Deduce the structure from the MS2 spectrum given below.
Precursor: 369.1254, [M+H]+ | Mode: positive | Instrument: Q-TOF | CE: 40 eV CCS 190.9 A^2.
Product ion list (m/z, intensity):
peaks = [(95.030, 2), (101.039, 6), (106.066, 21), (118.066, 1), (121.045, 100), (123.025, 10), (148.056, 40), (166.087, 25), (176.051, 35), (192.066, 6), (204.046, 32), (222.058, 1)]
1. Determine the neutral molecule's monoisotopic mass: 368.1172
2. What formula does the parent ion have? C20H18FN2O4+
3. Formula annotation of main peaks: 204.046 C11H7FNO2+; 176.051 C10H7FNO+; 166.087 C9H12NO2+; 148.056 C9H7FN+; 106.066 C7H8N+
4. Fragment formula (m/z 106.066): C7H8N+
5. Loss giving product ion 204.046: C9H11NO2
6. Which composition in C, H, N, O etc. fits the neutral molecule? C20H17FN2O4
7. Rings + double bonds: 13
8. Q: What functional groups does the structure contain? carboxylic acid, amide, benzene ring, aryl fluoride
9. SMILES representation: O=C(O)CCc1ccc(NC(=O)Cc2coc(-c3ccc(F)cc3)n2)cc1
10. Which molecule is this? 3-(4-{2-[2-(4-fluorophenyl)-1,3-oxazol-4-yl]acetamido}phenyl)propanoic acid
